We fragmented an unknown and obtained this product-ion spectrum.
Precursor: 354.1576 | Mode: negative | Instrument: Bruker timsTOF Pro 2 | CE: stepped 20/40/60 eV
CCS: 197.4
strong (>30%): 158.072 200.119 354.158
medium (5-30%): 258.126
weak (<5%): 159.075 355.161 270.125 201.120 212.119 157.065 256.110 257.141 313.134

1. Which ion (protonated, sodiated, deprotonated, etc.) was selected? [M-H]-
2. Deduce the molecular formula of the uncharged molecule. C18H21N5O3
3. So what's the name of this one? 2-[(3-methyl-1,2,4-oxadiazol-5-yl)methoxy]-N-[3-phenyl-1-(propan-2-yl)-1H-pyrazol-5-yl]acetamide
4. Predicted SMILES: Cc1noc(COCC(=O)Nc2cc(-c3ccccc3)nn2C(C)C)n1
